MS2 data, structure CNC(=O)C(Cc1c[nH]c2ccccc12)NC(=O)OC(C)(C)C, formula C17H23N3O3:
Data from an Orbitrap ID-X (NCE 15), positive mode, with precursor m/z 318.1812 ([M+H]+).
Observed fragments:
+++ over 30%:
201.1018 218.1283
++ 5 to 30%:
262.1181
